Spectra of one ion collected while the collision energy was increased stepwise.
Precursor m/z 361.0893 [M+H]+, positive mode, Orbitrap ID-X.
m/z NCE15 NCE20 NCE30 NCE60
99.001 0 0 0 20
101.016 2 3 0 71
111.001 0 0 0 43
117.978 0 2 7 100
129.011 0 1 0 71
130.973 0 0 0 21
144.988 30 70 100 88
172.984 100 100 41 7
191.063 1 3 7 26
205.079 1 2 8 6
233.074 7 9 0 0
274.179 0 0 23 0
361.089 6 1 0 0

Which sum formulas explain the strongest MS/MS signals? 172.984 C5H5N2OS2+, 144.988 C4H5N2S2+, 129.011 C4H5N2OS+, 111.001 C4H3N2S+, 101.016 C3H5N2S+, 99.001 C3H3N2S+. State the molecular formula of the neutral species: C15H16N6OS2. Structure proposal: Cc1cc(C)c(-n2nnnc2SCC(=O)Nc2nccs2)c(C)c1.
